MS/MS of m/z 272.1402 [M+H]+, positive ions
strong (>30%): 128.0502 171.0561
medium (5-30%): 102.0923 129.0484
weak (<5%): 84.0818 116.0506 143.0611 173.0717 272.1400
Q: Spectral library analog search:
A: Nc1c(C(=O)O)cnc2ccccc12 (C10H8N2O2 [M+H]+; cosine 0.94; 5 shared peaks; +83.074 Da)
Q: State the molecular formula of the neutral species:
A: C15H17N3O2
Q: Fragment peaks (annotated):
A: 171.0561 C10H7N2O+, 143.0611 C9H7N2+, 128.0502 C9H6N+, 102.0923 C5H12NO+, 84.0818 C5H10N+
Q: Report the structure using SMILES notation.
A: CC1C(O)CCN1C(=O)c1cnc2ccccc2c1N
Q: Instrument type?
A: Bruker timsTOF Pro 2
Q: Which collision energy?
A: 40 eV
Q: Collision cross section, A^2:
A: 163.4
